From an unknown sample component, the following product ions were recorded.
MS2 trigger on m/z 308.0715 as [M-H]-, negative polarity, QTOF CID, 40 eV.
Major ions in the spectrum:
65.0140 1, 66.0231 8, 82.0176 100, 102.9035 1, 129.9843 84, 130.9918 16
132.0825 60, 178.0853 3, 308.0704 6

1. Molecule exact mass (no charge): 309.0783
2. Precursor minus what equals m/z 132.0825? C4H4N2O4S
3. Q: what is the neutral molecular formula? C13H15N3O4S
4. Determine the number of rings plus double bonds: 8
5. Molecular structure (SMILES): n1c[nH]cc1S(=O)(=O)Nc1ccc(CC(C)C(=O)O)cc1
6. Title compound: 3-[4-(1H-imidazole-4-sulfonamido)phenyl]-2-methylpropanoic acid
